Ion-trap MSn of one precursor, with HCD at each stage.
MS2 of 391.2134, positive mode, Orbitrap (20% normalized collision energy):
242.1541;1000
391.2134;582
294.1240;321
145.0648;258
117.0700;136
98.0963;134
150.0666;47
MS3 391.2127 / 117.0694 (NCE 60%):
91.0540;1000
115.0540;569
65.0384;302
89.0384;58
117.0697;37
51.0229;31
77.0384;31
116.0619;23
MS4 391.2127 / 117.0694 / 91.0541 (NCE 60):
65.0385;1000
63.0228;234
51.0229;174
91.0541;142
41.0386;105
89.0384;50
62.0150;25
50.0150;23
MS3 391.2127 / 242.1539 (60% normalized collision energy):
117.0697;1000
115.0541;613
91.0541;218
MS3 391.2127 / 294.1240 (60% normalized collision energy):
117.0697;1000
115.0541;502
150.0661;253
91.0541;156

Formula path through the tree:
C23H27N4O2+, minus C14H18N4O2 gives C9H9+, minus C2H2 gives C7H7+
C23H27N4O2+, minus C7H7N3O gives C16H20NO+
C23H27N4O2+, minus C6H11N gives C17H16N3O2+
Adduct: [M+H]+
Formula: C23H26N4O2
Smiles: Cc1cn2nc(OCC3CCN(C(=O)C4(c5ccccc5)CC4)CC3)ccc2n1
